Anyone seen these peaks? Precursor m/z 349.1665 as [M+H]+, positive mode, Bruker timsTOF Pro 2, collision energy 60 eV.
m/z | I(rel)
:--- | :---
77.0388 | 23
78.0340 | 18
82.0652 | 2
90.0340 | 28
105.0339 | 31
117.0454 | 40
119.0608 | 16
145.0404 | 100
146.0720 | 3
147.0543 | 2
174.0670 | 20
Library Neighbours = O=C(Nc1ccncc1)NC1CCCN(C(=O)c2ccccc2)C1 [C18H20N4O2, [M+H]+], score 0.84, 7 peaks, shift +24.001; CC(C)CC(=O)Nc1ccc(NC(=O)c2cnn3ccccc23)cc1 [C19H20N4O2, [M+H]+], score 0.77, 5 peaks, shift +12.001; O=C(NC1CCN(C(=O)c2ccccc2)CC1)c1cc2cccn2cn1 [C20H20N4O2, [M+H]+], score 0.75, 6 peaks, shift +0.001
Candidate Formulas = C20H20N4O2 (+1.7 ppm), C10H27ClFN6O2P (-3.9 ppm), C16H28O6S (-4.1 ppm), C17H30ClO3P (-8.3 ppm), C12H27ClF2N4OS (+8.6 ppm); 64 CHNOPSFCl formulas within 10 ppm
Formula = C20H20N4O2
Diagnostic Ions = 105.0339 = benzoyl; 77.0388 = phenyl
Smiles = O=C(NC1CCN(C(=O)c2cnc3ccccn23)CC1)c1ccccc1
